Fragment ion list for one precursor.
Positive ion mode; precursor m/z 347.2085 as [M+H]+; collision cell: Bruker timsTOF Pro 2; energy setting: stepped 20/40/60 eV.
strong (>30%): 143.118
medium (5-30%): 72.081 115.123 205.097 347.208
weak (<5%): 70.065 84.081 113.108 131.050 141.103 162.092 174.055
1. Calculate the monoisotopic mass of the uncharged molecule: 346.2005
2. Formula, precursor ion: C18H27N4O3+
3. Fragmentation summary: 143.118 C7H15N2O+, 115.123 C6H15N2+, 72.081 C4H10N+
4. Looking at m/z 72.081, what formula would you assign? C4H10N+
5. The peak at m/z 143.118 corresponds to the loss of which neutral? C11H12N2O2
6. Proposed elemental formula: C18H26N4O3
7. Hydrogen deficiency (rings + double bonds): 8
8. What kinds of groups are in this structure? amide, lactam, urea, benzene ring
9. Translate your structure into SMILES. CCN1CCCN(C(=O)NCCc2cccc(C(=O)NC)c2)CC1=O
